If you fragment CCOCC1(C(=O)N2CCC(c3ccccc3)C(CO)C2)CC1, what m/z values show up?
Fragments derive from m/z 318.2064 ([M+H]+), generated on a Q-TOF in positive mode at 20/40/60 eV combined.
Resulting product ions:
83.0495[26], 91.0551[9], 110.0609[7], 115.0550[8], 117.0705[5], 128.0629[4], 129.0704[6], 138.0923[8], 168.1032[4], 174.1283[10], 190.1235[4], 242.1537[7], 244.1700[5], 254.1538[5], 272.1647[100], 318.2066[41]
CCS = 173.9
